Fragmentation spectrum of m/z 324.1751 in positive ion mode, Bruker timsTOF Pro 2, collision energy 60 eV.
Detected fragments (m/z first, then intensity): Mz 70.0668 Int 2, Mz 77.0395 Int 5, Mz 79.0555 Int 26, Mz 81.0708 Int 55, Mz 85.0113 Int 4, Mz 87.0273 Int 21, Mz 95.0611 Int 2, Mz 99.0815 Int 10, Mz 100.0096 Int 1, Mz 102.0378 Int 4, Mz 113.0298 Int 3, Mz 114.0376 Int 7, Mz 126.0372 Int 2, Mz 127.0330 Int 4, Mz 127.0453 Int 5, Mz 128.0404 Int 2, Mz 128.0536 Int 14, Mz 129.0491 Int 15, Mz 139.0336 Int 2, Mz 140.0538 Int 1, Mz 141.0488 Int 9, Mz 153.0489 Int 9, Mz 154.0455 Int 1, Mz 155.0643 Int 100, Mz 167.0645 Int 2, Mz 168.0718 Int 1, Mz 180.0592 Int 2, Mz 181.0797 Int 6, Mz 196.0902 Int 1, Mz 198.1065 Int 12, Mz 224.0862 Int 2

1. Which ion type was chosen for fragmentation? [M+H]+
2. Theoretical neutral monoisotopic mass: 323.1667
3. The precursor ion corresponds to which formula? C16H26N3O2S+
4. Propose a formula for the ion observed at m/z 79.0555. C6H7+
5. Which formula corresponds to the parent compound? C16H25N3O2S
6. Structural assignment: Cc1nc(N2CCN(C(=O)C3(O)CCCCC3)CC2)sc1C
